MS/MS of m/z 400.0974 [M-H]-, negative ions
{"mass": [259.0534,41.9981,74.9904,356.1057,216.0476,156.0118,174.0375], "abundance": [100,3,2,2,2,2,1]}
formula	C19H19N3O5S
precursor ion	C19H18N3O5S-
fragments	259.0534 C13H11N2O2S-; 41.9981 CNO-
diagnostic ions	41.9981 = cyanate
class	Organic acids and derivatives > Carboxylic acids and derivatives > Amino acids, peptides, and analogues
smiles	Cc1onc(-c2ccccc2)c1C(=O)NC1C(=O)N2C1SC(C)(C)C2C(=O)O
name	oxacillin
instrument	Orbitrap ID-X
collision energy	NCE 20%
